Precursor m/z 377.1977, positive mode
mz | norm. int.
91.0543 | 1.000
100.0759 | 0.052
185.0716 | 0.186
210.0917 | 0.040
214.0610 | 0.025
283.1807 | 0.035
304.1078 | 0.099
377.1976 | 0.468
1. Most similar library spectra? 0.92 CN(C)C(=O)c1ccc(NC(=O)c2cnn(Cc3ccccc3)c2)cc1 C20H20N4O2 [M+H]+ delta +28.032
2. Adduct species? [M+H]+
3. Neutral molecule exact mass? 376.1899
4. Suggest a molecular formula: C22H24N4O2
5. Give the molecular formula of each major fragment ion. 304.1078 C18H14N3O2+, 185.0716 C11H9N2O+, 91.0543 C7H7+
6. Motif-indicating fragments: 91.0543 = benzyl/tropylium
7. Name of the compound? 1-benzyl-N-[4-(diethylcarbamoyl)phenyl]-1H-pyrazole-4-carboxamide
8. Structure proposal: O=C(c1ccc(NC(=O)c2cnn(Cc3ccccc3)c2)cc1)N(CC)CC
9. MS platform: Bruker timsTOF Pro 2
10. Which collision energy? stepped 20/40/60 eV
11. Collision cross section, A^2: 208.3
